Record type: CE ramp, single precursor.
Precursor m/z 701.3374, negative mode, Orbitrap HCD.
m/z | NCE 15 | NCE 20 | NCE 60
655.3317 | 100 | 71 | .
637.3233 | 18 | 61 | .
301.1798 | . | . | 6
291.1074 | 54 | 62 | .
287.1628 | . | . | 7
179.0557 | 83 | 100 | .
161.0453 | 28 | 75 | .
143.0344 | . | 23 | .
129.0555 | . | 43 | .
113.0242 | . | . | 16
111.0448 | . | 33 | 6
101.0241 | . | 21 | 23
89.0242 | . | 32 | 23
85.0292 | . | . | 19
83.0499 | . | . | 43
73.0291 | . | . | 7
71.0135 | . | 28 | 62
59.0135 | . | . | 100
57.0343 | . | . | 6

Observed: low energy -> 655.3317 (C33H51O13-) base peak; high energy -> 59.0135 (C2H3O2-) base peak.
1. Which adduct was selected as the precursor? [M+HCOO]-
2. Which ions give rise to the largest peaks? 655.3317 C33H51O13-, 637.3233 C33H49O12-, 291.1074 C12H19O8-, 179.0557 C6H11O6-, 161.0453 C6H9O5-, 143.0344 C6H7O4-, 129.0555 C6H9O3-, 113.0242 C5H5O3-
3. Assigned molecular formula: C33H52O13
4. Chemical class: Steroidal glycosides
5. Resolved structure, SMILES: C12=CCC3C4CC(O)C(C(C)(O)C(=O)C5CC5(CO)COC5OC(CO)C(O)C(O)C5O)C4(C)CC(O)C3C1(C)C(O)CC(O)C2
